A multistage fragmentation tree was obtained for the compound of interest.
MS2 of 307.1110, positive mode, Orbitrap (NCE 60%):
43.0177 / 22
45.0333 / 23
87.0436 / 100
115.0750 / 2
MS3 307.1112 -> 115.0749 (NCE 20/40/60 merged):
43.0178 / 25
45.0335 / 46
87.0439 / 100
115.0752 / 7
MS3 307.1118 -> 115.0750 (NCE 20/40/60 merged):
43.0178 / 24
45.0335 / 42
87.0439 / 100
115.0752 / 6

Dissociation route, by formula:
C15H19N2O3S+ -(C9H8N2OS)-> C6H11O2+
C15H19N2O3S+ -(C9H8N2OS)-> C6H11O2+
{"adduct": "[M+H]+", "formula": "C15H18N2O3S", "smiles": "CCOC(=O)CCCSc1nc2ccccc2c(=O)n1C"}
